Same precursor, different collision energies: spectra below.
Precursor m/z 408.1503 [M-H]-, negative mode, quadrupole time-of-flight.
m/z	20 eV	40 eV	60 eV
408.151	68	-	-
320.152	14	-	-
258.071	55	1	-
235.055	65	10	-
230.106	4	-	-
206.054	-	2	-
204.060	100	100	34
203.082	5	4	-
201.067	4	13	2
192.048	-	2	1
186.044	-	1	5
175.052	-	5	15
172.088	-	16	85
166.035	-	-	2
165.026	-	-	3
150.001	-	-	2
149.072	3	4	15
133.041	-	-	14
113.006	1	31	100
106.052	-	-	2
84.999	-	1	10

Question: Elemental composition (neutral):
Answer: C21H23N5O2S
Question: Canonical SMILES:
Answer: c1ccccc1Cn1c(C)nnc1SC(C)C(=O)Nc1ccc(NC(C)=O)cc1
